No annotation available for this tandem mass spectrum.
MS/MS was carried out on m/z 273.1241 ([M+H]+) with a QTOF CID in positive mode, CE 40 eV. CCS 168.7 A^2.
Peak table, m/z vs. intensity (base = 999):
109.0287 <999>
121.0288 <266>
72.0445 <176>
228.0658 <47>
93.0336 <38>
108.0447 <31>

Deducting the [M+H]+ adduct from the precursor gives 273.1241 - 1.0073 = 272.1168 Da.
Considering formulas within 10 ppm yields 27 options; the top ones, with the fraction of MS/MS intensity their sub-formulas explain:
C12H17FN2O4 -1.5 ppm, 97%
C15H16N2O3 +2.7 ppm, 100%
C9H17N6O2P +6.5 ppm, 100%
C8H13FN8O2 +8.4 ppm, 97%
Rather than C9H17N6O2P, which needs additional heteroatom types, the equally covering C15H16N2O3 is selected (+2.7 ppm, RDBE 9).
Identify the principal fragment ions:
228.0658 C13H10NO3+, loss of dimethylamine or ethylamine (C2H7N)
109.0287 C6H5O2+, loss of C9H12N2O
108.0447 C6H6NO+, loss of C9H11NO2
93.0336 C6H5O+, loss of C9H12N2O2
72.0445 C3H6NO+, loss of C12H11NO2
Putative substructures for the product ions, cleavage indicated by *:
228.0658 *C(=O)c1ccc(NC(=O)c2ccc(C)o2)cc1
109.0287 *C(=O)c1ccc(C)o1
72.0445 *C(=O)N(C)C
Pretty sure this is Cc1ccc(C(=O)Nc2ccc(C(=O)N(C)C)cc2)o1 - formula checks out as C15H16N2O3.
